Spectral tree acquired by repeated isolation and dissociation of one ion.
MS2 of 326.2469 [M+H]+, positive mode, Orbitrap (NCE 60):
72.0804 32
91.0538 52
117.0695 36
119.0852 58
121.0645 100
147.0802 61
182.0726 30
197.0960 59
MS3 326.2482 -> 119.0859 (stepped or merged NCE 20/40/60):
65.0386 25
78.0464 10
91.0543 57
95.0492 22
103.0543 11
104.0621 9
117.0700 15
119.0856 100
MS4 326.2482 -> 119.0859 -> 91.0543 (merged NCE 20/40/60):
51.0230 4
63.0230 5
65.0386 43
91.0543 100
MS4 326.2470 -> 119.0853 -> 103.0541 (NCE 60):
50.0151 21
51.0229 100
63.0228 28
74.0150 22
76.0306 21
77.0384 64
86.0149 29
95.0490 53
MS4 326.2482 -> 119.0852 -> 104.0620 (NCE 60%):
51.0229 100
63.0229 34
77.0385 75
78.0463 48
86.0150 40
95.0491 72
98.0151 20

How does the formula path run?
C22H32NO+ -(C13H21NO)-> C9H11+ -(C2H4)-> C7H7+
C22H32NO+ -(C13H21NO)-> C9H11+ -(CH4)-> C8H7+
C22H32NO+ -(C13H21NO)-> C9H11+ -(CH3)-> C8H8+
formula: C22H31NO
class: Diphenylmethanes
smiles: Cc1ccc(O)c(C(CCN(C(C)C)C(C)C)c2ccccc2)c1
name: tolterodine
